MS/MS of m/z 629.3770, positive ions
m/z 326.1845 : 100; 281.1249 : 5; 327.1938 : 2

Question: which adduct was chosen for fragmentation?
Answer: [2M+Na]+
Question: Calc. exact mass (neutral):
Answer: 303.1947
Question: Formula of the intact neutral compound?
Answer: C17H25N3O2
Question: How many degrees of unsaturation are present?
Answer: 7
Question: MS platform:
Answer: Bruker timsTOF Pro 2
Question: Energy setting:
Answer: stepped 20/40/60 eV
Question: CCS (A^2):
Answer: 246.5
